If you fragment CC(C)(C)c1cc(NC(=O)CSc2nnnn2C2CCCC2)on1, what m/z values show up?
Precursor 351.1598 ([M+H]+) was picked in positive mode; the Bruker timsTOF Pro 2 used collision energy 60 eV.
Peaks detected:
strong (>30%): 185.075 [C8H13N2OS+] 167.082 [C8H11N2O2+] 157.056 [C5H9N4S+] 141.103 [C7H13N2O+] 140.095 115.008 [C2H3N4S+] 111.019 [C4H3N2O2+] 110.061 [C6H8NO+] 87.002
medium (5-30%): 153.103 [C8H13N2O+] 126.092 [C7H12NO+] 125.072 [C6H9N2O+] 102.001 85.040 [C3H5N2O+] 71.991 [C2H2NS+] 68.014 [C3H2NO+]
